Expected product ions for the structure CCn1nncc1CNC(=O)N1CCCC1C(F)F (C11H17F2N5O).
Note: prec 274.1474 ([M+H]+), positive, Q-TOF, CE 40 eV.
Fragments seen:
strong (>30%): 125.0464 [C4H5N4O+] 153.0775 [C6H9N4O+]
medium (5-30%): 82.0407 122.0783 [C5H10F2N+] 148.0573 [C6H8F2NO+]
weak (<5%): 80.0317 [C2H4F2N+] 85.0458 [C5H6F+]
CCS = 160.2
